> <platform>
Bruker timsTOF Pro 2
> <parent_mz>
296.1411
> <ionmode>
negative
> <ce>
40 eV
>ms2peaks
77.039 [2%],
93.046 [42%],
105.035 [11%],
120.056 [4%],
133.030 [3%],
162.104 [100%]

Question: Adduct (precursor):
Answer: [M-H]-
Question: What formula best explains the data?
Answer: C17H19N3O2
Question: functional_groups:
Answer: amide; phenol; benzene ring; pyrimidine
Question: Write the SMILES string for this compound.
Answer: Cc1ccnc(C(NC(=O)Cc2ccc(O)cc2)C2CC2)n1
Question: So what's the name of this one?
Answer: N-[cyclopropyl(4-methylpyrimidin-2-yl)methyl]-2-(4-hydroxyphenyl)acetamide
